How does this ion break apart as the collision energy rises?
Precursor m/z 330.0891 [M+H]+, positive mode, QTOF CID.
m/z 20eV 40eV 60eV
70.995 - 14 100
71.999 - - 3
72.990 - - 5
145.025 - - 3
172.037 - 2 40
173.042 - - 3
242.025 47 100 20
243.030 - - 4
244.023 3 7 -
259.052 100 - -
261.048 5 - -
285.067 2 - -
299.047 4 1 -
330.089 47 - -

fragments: 259.052 C11H10F3N2S+, 242.025 C11H7F3NS+
formula: C14H14F3N3OS
smiles: CNCC(=O)NCc1csc(-c2ccc(C(F)(F)F)cc2)n1
name: 2-(methylamino)-N-({2-[4-(trifluoromethyl)phenyl]-1,3-thiazol-4-yl}methyl)acetamide
